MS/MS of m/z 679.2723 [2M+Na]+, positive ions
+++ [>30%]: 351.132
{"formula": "C18H20N2O4", "fragments": "351.132 C18H20N2NaO4+", "instrument": "Bruker timsTOF Pro 2", "collision_energy": "20 eV", "ccs": "255.0"}
